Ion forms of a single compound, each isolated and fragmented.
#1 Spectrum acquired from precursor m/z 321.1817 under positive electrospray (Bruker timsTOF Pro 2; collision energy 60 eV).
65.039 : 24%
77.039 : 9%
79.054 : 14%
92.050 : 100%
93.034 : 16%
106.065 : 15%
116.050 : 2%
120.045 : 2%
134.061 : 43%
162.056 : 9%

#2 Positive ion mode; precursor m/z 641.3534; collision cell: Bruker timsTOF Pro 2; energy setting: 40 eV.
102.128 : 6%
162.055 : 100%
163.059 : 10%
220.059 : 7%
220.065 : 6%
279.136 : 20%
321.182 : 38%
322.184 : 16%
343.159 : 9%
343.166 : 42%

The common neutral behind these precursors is 320.1744 from 321.1817 as [M+H]+; 320.1731 from 641.3534 as [2M+H]+.
FORMULA	C17H24N2O4
FRAGMENTS	from the [2M+H]+ precursor, 321.182 C17H25N2O4+; 279.136 C14H19N2O4+; 220.059 C11H10NO4+; 162.055 C9H8NO2+; 102.128 C6H16N+
NAME	[bis(propan-2-yl)carbamoyl]methyl 3-acetamidobenzoate
SMILES	c1(C(=O)OCC(=O)N(C(C)C)C(C)C)cccc(NC(C)=O)c1
